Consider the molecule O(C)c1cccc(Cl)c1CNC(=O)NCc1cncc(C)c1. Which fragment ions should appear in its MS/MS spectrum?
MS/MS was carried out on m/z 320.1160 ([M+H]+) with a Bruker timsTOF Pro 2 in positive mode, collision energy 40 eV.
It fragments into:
LARGE, 30-100%: 149.072 [C8H9N2O+]
MEDIUM, 5-30%: 106.066 [C7H8N+]	107.074 [C7H9N+]	125.016 [C7H6Cl+]	155.027 [C8H8ClO+]
SMALL, 0-5%: 94.066 [C6H8N+]	121.077	123.093 [C7H11N2+]
Collision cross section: 177.0
